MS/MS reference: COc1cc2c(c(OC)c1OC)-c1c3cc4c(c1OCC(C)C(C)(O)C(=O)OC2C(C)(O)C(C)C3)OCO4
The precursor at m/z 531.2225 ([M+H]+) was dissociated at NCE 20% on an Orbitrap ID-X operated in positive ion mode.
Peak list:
large, over 30%: m/z 383.1488 [C22H23O6+], 401.1593 [C22H25O7+]
medium, 5 to 30%: m/z 85.0642 [C5H9O+], 177.0542, 341.1014, 352.1307 [C21H20O5+], 357.1330, 371.1485 [C21H23O6+], 485.2162 [C27H33O8+]
small, up to 5%: m/z 451.2475
